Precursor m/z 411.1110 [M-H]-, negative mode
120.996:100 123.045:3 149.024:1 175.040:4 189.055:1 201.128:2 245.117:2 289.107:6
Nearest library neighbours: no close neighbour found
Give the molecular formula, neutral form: C19H24O8S
State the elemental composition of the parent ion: C19H23O8S-
Interpreted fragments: 289.107 C16H17O5-; 120.996 C3H5O3S-
So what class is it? Macrolides and analogues
From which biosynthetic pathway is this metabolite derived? Polyketides > Macrolides > Zearalenones
Predicted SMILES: CC1CCCC(SCC(O)C(=O)O)CC(=O)c2c(O)cc(O)cc2CC(=O)O1
State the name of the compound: Sumalarin C
What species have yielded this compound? Penicillium sumatraense
Instrument: Orbitrap ID-X
Energy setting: NCE 60%
